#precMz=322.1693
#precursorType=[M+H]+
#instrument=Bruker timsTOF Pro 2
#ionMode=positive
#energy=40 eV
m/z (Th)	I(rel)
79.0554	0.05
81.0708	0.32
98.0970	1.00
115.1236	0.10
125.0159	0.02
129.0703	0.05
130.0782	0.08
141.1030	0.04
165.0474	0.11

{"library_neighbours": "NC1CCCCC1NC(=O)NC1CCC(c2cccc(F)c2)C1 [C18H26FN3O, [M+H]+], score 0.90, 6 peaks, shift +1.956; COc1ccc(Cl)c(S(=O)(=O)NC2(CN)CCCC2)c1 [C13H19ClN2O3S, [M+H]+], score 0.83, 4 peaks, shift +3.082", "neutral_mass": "321.1608", "formula": "C17H24ClN3O", "smiles": "NC1CCCCC1NC(=O)NC1CC(c2ccc(Cl)cc2)C1"}
